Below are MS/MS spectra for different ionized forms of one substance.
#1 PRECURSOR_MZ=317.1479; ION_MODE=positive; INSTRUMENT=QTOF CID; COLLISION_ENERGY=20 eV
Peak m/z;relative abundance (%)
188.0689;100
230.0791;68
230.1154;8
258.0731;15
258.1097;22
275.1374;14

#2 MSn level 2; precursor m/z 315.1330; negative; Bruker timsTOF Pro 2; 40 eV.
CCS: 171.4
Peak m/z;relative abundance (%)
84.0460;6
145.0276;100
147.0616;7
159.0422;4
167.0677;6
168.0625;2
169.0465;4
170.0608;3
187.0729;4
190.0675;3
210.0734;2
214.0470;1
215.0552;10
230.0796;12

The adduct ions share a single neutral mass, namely 316.1406 from 317.1479 as [M+H]+; 316.1403 from 315.1330 as [M-H]-.
Best-fit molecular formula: C15H19F3N2O2. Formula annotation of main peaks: from the [M+H]+ precursor, 275.1374 C13H18F3N2O+, 258.1097 C13H15F3NO+, 258.0731 C12H11F3NO2+, 230.0791 C11H11F3NO+, 188.0689 C9H9F3N+. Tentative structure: FC(F)(F)c1cccc(C(C)(NC(C)=O)C(=O)NCCC)c1. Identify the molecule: 2-acetamido-N-propyl-2-[3-(trifluoromethyl)phenyl]propanamide.
